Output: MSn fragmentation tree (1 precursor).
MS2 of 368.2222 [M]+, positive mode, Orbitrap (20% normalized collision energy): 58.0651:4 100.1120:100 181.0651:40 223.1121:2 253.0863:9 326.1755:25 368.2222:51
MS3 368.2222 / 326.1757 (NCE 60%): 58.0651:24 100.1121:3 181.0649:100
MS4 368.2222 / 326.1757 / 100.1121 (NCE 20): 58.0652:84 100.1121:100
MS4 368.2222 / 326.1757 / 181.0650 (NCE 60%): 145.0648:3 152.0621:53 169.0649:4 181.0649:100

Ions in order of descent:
C23H30NO3+, minus C3H6 gives C20H24NO3+, minus C14H10O3 gives C6H14N+
C23H30NO3+, minus C3H6 gives C20H24NO3+, minus C7H15NO2 gives C13H9O+
FORMULA: C23H30NO3+
SMILES: CC(C)[N+](C)(CCOC(=O)C1c2ccccc2Oc2ccccc21)C(C)C
NAME: propantheline
